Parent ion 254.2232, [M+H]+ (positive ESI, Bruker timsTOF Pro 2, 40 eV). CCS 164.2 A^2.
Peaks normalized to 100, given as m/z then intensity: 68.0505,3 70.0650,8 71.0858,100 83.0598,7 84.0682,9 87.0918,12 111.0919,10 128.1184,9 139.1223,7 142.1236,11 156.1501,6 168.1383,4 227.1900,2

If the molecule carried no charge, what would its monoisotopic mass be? 253.2154
Precursor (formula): C14H28N3O+
Peak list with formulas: 142.1236 C8H16NO+, 128.1184 C6H14N3+, 111.0919 C6H11N2+, 87.0918 C4H11N2+, 71.0858 C5H11+
Which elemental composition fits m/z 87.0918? C4H11N2+
m/z 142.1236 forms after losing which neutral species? C6H12N2
Which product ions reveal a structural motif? 70.0650 = pyrrolinium (proline/pyrrolidine immonium)
Formula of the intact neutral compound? C14H27N3O
Sum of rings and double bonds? 3
Predicted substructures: amide; secondary amine; tertiary amine; piperazine; pyrrolidine
What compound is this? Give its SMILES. CCC(C)(C)C(=O)N1CCN(C2CCNC2)CC1
